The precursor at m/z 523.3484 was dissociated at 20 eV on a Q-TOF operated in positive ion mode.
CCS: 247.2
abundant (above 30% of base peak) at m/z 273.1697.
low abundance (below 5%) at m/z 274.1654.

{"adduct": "[2M+Na]+", "formula": "C13H22N4O", "precursor_ion": "C26H44N8NaO2+", "fragments": "273.1697 C13H22N4NaO+"}
